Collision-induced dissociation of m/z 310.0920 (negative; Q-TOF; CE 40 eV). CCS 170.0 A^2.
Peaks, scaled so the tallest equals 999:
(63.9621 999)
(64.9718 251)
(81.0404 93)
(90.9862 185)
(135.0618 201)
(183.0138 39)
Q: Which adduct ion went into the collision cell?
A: [M-H]-
Q: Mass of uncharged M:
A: 311.0991
Q: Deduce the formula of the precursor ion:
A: C15H17FNO3S-
Q: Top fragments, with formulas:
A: 183.0138 C8H7O3S-; 135.0618 C9H8F-; 90.9862 C2H3O2S-; 64.9718 HO2S-; 63.9621 O2S-
Q: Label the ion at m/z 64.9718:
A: HO2S-
Q: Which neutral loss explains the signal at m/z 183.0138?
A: C7H10FN
Q: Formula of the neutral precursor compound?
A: C15H18FNO3S
Q: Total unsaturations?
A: 7
Q: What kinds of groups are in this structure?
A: amide; benzene ring; aryl fluoride
Q: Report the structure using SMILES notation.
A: O=C(NCC1CCS(=O)(=O)C1)C1(c2ccc(F)cc2)CC1
